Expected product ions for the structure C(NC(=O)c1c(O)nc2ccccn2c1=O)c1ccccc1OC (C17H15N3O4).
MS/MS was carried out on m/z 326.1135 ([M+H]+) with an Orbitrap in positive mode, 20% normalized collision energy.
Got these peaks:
```
121.0643 / 999 [C8H9O+]
135.0800 / 499
138.0911 / 124 [C8H12NO+]
189.0291 / 654 [C9H5N2O3+]
207.0401 / 276
```
